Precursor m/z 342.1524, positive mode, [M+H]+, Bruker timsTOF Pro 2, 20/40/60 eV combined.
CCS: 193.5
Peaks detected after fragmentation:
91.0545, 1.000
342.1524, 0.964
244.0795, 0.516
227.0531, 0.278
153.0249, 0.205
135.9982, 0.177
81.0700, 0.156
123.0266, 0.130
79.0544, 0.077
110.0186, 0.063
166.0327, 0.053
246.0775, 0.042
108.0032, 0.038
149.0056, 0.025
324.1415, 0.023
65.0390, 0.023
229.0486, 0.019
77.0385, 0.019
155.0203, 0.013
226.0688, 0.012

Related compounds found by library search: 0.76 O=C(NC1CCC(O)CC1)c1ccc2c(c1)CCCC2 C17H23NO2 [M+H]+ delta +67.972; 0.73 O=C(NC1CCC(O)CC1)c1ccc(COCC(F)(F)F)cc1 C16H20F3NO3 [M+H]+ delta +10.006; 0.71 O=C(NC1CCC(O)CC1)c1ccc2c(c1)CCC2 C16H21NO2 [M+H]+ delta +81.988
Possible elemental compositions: C20H23NO2S (+0.5 ppm), C14H29Cl2N3S (-2.3 ppm), C15H18F3N5O (-3.6 ppm), C11H23N3O9 (+5.0 ppm); 47 CHNOPSFCl formulas within 10 ppm
Anyone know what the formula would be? C20H23NO2S
Label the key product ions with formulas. 244.0795 C14H14NOS+; 227.0531 C14H11OS+; 91.0545 C7H7+
Sum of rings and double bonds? 10
Translate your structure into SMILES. O=C(NC1CCC(O)CC1)c1ccc(SCc2ccccc2)cc1
Chemical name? 4-(benzylsulfanyl)-N-(4-hydroxycyclohexyl)benzamide
